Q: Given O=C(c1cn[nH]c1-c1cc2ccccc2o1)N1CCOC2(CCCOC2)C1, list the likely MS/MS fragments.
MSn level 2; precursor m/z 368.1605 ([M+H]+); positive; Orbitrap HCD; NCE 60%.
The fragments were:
-----
69.0697|9 (C5H9+)
79.0541|11 (C6H7+)
97.0647|35 (C6H9O+)
114.0912|13 (C6H12NO+)
155.0489|10
156.0443|24
184.0394|15
211.0503|100 (C12H7N2O2+)
-----
